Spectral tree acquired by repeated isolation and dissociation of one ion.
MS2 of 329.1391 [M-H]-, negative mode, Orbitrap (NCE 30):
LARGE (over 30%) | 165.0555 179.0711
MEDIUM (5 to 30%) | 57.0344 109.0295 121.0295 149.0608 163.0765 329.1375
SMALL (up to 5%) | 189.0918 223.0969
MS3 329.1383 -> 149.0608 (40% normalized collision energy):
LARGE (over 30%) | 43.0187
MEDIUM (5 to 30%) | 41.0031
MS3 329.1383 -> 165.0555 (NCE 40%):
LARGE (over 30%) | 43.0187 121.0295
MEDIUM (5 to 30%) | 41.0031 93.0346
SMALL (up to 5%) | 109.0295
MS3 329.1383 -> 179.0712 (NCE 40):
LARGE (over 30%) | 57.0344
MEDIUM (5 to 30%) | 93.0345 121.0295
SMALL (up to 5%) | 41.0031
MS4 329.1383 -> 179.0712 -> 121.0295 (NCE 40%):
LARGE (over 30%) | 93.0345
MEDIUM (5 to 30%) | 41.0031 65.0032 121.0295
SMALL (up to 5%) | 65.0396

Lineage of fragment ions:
C19H21O5- -(C10H12O3)-> C9H9O2-
C19H21O5- -(C10H12O2)-> C9H9O3-
C19H21O5- -(C9H10O2)-> C10H11O3- -(C3H6O)-> C7H5O2-
1. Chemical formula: C19H22O5
2. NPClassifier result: Shikimates and Phenylpropanoids > Diarylheptanoids
3. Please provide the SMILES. O=C(CCc1ccc(O)cc1)CC(O)CCc1ccc(O)c(O)c1
4. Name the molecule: (5S)-7-(3,4-dihydroxyphenyl)-5-hydroxy-1-(4-hydroxyphenyl)heptan-3-one
